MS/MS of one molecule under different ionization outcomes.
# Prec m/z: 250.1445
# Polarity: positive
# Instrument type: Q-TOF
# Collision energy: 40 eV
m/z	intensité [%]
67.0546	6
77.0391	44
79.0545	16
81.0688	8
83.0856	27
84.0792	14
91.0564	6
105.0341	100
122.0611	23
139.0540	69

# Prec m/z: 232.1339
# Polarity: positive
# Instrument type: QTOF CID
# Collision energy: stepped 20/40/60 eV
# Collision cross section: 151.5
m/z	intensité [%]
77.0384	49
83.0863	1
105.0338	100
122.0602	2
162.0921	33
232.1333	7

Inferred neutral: 249.1372 from 250.1445 as [M+H]+; 249.1372 from 232.1339 as [M+H-H2O]+
{"formula": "C14H19NO3", "fragments": "from the [M+H-H2O]+ precursor, 162.0921 C10H12NO+; 105.0338 C7H5O+; 77.0384 C6H5+", "smiles": "c1ccc(C(=O)NC(C)(C)C(C)(C)C(=O)O)cc1"}
